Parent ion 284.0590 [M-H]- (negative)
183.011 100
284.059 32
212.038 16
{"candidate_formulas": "C9H13F2NO7 (+0.9 ppm), C14H12N3O2P (-1.5 ppm), C12H15NO5S (-2.9 ppm); 16 CHNOPSFCl formulas within 5 ppm", "formula": "C12H15NO5S", "fragments": "212.038 C9H10NO3S-, 183.011 C8H7O3S-", "smiles": "CC(C(=O)O)N(C)S(=O)(=O)c1ccc2c(c1)CCO2", "instrument": "Orbitrap ID-X", "collision_energy": "20% (normalized)"}
